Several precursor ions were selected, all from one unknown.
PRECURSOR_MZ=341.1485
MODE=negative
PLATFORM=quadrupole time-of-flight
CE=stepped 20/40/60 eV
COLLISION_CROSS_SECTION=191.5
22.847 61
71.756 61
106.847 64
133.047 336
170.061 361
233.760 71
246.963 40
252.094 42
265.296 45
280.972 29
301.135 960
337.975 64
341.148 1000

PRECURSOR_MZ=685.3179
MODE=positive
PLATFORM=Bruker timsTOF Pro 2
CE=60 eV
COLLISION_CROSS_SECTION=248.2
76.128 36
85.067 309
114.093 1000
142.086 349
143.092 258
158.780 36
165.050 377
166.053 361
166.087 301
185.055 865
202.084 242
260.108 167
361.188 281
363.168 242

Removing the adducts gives 342.1558 from 341.1485 as [M-H]-; 342.1553 from 685.3179 as [2M+H]+.
FORMULA: C17H21F3N2O2
FRAGMENTS: from the [2M+H]+ precursor, 202.084 C10H11F3N+, 165.050 C10H7F2+, 142.086 C7H12NO2+, 114.093 C6H12NO+
SMILES: CCC(C)C(=O)NCC(=O)NC1CC1c1ccccc1C(F)(F)F
